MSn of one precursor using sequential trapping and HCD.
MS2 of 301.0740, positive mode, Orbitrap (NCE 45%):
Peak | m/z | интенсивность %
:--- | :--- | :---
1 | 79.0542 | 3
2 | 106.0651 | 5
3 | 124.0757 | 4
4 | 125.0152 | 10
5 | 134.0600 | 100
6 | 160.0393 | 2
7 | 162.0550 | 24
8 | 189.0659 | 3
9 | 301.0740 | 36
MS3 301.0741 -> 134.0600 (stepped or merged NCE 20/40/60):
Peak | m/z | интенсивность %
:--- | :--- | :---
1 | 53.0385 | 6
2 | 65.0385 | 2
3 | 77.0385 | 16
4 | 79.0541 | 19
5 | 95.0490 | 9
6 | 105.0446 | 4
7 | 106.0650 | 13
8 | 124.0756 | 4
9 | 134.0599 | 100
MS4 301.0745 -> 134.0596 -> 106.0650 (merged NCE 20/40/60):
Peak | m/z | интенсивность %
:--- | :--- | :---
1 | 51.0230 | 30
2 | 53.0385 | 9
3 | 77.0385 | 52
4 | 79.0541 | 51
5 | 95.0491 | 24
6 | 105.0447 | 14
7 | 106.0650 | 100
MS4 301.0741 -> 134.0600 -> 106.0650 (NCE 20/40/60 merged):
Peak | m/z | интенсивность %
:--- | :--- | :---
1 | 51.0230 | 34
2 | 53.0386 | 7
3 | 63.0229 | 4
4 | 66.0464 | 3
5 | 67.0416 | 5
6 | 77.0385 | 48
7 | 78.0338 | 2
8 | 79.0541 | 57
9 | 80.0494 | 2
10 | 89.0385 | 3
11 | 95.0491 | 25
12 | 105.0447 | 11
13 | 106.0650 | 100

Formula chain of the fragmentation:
C16H14ClN2O2+ -(C8H6ClNO)-> C8H8NO+ -(CO)-> C7H8N+
C16H14ClN2O2+ -(C8H6ClNO)-> C8H8NO+ -(CO)-> C7H8N+
Ionized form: [M+H]+
Which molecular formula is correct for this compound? C16H13ClN2O2
Structural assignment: Cc1ccc2oc(C(=O)NCc3ccc(Cl)cc3)cc2n1
